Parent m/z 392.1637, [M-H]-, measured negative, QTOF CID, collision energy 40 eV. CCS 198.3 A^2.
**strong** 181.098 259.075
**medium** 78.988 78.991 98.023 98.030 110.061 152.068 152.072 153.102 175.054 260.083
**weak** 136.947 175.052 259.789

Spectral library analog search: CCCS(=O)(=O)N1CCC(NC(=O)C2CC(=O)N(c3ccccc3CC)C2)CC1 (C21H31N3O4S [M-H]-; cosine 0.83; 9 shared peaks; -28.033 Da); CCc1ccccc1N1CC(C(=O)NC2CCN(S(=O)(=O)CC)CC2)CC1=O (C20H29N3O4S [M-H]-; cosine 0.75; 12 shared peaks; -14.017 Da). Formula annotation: C19H27N3O4S. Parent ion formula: C19H26N3O4S-. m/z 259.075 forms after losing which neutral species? C9H11N. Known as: 1-(2,3-dimethylphenyl)-N-(1-methanesulfonylpiperidin-4-yl)-5-oxopyrrolidine-3-carboxamide. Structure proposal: Cc1cccc(N2CC(C(=O)NC3CCN(S(C)(=O)=O)CC3)CC2=O)c1C.
